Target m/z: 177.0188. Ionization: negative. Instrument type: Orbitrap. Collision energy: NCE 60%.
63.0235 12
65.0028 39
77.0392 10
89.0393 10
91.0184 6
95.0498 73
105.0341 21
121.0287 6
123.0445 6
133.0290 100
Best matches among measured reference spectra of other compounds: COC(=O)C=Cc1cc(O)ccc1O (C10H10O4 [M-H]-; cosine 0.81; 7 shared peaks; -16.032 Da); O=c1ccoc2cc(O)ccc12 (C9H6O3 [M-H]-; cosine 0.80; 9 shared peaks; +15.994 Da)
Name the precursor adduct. [M-H]-
Possible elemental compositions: C7H8F2OS (-1.8 ppm), C4H7ClN4O2 (+1.8 ppm), C9H6O4 (-3.0 ppm), C10H7FS (+4.6 ppm)
MolecularFormula: C9H6O4
Major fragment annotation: 133.0290 C8H5O2-, 105.0341 C7H5O-, 89.0393 C7H5-
Suggested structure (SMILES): O=C(O)c1coc2cccc(O)c12
